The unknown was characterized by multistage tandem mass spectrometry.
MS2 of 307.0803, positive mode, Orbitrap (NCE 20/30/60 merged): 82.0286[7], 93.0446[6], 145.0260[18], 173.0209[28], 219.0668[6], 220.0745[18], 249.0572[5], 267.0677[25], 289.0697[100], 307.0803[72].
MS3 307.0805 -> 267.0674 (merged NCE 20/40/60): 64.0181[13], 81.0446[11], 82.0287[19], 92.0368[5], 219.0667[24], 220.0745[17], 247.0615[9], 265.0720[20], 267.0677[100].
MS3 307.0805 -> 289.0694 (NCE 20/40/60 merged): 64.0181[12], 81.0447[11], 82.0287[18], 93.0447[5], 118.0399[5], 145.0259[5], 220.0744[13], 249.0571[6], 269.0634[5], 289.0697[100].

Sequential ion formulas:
C14H10F3N4O+ -(F2H2)-> C14H8FN4O+
C14H10F3N4O+ -(H2O)-> C14H8F3N4+
Question: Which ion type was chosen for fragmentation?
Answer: [M+H]+
Question: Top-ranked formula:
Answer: C14H9F3N4O
Question: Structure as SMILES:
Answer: O=C(Nc1cccn2ncnc12)c1ccccc1C(F)(F)F
Question: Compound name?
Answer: N-{[1,2,4]TRIAZOLO[1,5-A]PYRIDIN-8-YL}-2-(TRIFLUOROMETHYL)BENZAMIDE
